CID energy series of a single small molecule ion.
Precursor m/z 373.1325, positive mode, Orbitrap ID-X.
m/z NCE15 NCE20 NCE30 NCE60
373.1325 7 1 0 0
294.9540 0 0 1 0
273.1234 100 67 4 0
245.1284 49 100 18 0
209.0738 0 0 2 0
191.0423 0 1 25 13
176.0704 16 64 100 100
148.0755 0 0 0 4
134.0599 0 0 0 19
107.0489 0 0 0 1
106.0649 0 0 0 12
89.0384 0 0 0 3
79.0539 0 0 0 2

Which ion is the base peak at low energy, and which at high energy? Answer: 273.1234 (C15H17N2O3+) and 176.0704 (C10H10NO2+), respectively.
Adduct: [M+H]+
Fragments: 273.1234 C15H17N2O3+, 245.1284 C14H17N2O2+, 176.0704 C10H10NO2+, 134.0599 C8H8NO+, 106.0649 C7H8N+
Formula: C18H20N4O3S
Smiles: CC(=O)NCc1ccc(C(=O)N2CCCC2C(=O)Nc2nccs2)cc1
